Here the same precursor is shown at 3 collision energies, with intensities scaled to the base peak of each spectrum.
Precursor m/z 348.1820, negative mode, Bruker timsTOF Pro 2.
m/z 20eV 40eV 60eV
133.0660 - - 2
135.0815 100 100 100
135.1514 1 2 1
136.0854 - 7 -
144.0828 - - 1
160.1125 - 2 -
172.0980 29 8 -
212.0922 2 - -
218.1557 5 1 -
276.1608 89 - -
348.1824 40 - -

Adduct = [M-H]-
Fragments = 276.1608 C16H22NO3-; 172.0980 C8H14NO3-; 135.0815 C9H11O-
Formula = C19H27NO5
Smiles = Cc1cc(C)c(OCC(=O)N(CCC(=O)O)C2CCOCC2)c(C)c1
